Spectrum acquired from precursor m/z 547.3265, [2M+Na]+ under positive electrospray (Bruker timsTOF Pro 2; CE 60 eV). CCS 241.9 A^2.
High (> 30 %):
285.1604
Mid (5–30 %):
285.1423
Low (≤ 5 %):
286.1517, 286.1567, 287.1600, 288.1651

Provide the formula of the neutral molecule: C15H22N2O2.
